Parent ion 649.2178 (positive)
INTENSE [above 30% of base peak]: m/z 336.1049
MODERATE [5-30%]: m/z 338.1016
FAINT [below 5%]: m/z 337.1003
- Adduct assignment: [2M+Na]+
- What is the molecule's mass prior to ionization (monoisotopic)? 313.1148
- What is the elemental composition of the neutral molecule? C15H20FNO3S
- Annotated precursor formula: C30H40F2N2NaO6S2+
- MS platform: Bruker timsTOF Pro 2
- Collision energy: 40 eV
- Collision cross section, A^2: 239.7
